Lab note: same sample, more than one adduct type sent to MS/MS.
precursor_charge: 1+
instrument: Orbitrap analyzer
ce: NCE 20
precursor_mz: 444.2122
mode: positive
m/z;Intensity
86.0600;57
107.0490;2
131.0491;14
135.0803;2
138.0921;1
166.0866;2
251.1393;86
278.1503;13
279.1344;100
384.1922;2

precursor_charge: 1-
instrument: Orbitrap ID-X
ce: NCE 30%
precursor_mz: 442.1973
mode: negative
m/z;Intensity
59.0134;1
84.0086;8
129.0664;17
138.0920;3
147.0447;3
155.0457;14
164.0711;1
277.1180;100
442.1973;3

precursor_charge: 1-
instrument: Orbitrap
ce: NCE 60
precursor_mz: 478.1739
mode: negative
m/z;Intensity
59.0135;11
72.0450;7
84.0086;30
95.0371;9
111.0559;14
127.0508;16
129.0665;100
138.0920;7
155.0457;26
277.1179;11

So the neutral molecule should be 443.2049 from 444.2122 as [M+H]+, 443.2046 from 442.1973 as [M-H]-, 443.2045 from 478.1739 as [M+Cl]-.
formula	C23H29N3O6
fragments	from the [M+Cl]- precursor, 155.0457 C6H7N2O3-; 129.0665 C5H9N2O2-; 127.0508 C5H7N2O2-; 111.0559 C5H7N2O-; 84.0086 C3H2NO2-
smiles	Cc1cc(C(C(=O)N2CC(O)CC2C(=O)NC(CC(=O)O)c2ccccc2)C(C)C)on1
name	VHL Ligand 8
